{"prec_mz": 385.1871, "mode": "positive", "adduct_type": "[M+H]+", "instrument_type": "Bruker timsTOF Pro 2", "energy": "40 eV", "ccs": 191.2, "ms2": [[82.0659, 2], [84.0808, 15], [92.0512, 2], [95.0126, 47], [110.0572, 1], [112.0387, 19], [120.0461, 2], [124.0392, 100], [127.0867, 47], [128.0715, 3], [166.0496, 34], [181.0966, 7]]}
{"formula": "C20H24N4O4", "smiles": "O=C(CCNC(=O)c1ccco1)NC1CCN(C(=O)Nc2ccccc2)CC1"}
